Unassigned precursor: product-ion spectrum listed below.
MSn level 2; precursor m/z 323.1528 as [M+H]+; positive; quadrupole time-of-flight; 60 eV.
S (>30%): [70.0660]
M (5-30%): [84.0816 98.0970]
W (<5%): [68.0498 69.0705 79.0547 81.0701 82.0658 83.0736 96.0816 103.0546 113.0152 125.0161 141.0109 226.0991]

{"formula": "C17H23ClN2O2", "smiles": "O=C(C1CCCN1)N1CCCC(COc2ccccc2Cl)C1"}
